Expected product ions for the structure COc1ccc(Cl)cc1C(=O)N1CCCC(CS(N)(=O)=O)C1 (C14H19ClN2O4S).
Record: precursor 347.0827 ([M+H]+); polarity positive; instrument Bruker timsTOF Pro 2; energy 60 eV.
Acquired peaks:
77.039 | 19.6%; 111.000 | 87.8%; 125.988 | 100.0%; 153.983 | 33.0%; 169.006 | 83.5%
